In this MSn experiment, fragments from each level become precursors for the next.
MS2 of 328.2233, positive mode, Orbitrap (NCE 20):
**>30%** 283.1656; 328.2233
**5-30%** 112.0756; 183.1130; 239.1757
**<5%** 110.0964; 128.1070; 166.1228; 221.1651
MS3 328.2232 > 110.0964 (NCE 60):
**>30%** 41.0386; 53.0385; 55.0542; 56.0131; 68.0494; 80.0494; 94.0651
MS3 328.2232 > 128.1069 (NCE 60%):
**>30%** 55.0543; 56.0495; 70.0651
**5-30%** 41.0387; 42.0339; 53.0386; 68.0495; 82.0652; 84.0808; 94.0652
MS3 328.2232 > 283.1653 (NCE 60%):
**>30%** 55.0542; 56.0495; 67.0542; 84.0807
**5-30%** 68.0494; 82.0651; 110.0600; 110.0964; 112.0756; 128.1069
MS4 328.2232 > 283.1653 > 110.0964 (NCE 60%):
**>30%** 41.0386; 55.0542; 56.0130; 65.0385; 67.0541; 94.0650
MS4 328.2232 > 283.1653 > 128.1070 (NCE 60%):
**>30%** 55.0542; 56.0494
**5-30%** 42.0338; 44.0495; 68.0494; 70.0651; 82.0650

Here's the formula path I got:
C16H30N3O4+ -(C9H18N2O4)-> C7H12N+
C16H30N3O4+ -(C9H16N2O3)-> C7H14NO+
C16H30N3O4+ -(C2H7N)-> C14H23N2O4+ -(C7H11NO4)-> C7H12N+
C16H30N3O4+ -(C2H7N)-> C14H23N2O4+ -(C7H9NO3)-> C7H14NO+
adduct	[M+H]+
formula	C16H29N3O4
smiles	CN(C)C(=O)N1CCC(C(=O)N2CC(CO)OC(C)(C)C2)CC1
